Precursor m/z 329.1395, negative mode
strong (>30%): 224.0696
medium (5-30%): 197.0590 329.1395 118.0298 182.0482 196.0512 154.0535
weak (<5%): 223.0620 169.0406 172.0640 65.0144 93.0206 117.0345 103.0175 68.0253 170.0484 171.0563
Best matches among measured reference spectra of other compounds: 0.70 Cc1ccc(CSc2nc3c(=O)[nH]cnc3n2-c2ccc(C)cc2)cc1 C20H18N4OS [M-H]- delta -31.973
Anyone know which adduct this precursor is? [M-H]-
What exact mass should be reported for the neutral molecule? 330.1481
Candidate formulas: C13H15FN10 (+0.8 ppm), C17H24F2O2S (+0.8 ppm), C20H18N4O (-3.9 ppm); 25 CHNOPSFCl formulas within 5 ppm
Proposed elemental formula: C20H18N4O
What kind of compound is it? Substituted pyrroles
Any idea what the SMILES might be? CC(Nc1ncnc2[nH]c(-c3ccc(O)cc3)cc12)c1ccccc1
Instrument: Orbitrap ID-X, MSn scans merged into one pseudo-MS2
Collision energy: merged NCE 20/30/40/60
